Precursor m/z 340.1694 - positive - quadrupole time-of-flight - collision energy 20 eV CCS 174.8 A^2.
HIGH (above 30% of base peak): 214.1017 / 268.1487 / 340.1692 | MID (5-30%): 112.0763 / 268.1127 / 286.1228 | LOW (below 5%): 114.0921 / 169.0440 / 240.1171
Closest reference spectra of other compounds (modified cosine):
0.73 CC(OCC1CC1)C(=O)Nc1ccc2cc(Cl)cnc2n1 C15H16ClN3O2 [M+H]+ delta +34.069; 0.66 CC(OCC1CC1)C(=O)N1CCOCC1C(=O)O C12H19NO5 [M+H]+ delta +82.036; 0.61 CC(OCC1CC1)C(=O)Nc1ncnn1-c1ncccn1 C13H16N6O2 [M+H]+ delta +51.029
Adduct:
[M+H]+
Neutral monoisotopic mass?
339.1617
Determine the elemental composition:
C16H25N3O3S
Q: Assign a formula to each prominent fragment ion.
286.1228 C12H20N3O3S+, 268.1487 C13H22N3OS+, 268.1127 C12H18N3O2S+, 240.1171 C11H18N3OS+, 214.1017 C9H16N3OS+, 169.0440 C7H9N2OS+, 112.0763 C6H10NO+
Moieties:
amide, tertiary amine, morpholine, thiazole
Can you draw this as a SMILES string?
CC(OCC1CC1)C(=O)N(CC1CN(C)CCO1)c1nccs1
